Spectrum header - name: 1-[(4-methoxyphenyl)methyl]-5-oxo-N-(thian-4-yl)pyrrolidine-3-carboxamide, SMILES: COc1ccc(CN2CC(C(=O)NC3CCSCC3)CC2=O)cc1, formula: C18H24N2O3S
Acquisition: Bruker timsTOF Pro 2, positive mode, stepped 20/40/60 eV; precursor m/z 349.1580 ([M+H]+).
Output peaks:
m/z 77.0389, 5 | 78.0464, 3 | 91.0545, 4 | 101.0422, 6 | 121.0652, 100 | 212.0741, 4 | 241.1014, 12
CCS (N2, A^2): 190.2
